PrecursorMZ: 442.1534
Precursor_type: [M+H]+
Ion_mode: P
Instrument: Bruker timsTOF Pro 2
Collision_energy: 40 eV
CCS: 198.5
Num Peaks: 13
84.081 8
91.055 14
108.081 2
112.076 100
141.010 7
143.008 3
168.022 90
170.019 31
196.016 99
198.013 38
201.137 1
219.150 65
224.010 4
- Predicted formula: C23H24ClN3O4
- Report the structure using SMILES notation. O=C(NCc1ccccc1)C1CCN(C(=O)CN2C(=O)COc3ccc(Cl)cc32)CC1
